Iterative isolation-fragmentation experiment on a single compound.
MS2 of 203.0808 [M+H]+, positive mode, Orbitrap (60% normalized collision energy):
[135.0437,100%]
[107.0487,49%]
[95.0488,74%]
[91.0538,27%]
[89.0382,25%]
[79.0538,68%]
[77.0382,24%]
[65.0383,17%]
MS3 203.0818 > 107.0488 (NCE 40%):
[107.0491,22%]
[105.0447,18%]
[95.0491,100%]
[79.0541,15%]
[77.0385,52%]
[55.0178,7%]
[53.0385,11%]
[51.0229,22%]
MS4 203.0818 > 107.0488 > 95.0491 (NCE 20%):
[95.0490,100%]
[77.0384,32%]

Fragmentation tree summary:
C11H11N2O2+ -(C4H4N2O)-> C7H7O+ -(C)-> C6H7O+
FORMULA: C11H10N2O2
SMILES: O=C(O)c1cccc(Cn2cccn2)c1
NAME: 3-(1H-pyrazol-1-ylmethyl)benzoic acid
